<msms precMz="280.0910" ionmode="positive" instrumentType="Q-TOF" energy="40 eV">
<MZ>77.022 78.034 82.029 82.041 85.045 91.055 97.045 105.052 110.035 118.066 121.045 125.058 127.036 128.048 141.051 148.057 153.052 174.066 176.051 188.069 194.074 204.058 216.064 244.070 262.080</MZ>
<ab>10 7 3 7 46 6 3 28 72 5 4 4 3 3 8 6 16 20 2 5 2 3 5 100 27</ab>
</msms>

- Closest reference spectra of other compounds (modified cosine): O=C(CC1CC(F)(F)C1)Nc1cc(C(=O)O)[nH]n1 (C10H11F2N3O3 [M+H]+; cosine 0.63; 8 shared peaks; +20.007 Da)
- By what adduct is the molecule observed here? [M+H]+
- What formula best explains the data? C10H12F3N3O3
- Functional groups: carboxylic acid, amide, pyrazole, trifluoromethyl
- SMILES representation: CC(C)(CC(=O)Nc1cc(C(=O)O)[nH]n1)C(F)(F)F
